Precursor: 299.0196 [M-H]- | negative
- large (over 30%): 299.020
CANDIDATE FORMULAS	C15H8O7 (-0.4 ppm), C8H14ClN2O6P (-3.1 ppm), C10H11F3O5S (-3.5 ppm), C7H11F2N4O3PS (+3.7 ppm); 38 CHNOPSFCl formulas within 5 ppm
FORMULA	C15H8O7
CLASS	Phenylpropanoids and polyketides > Isoflavonoids
GROUPS	phenol; benzene ring; furan
SMILES	O=c1oc2c(O)cc(O)cc2c2oc3cc(O)c(O)cc3c12
NAME	Isodemethylwedelolactone
INSTRUMENT	Orbitrap ID-X
COLLISION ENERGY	NCE 20
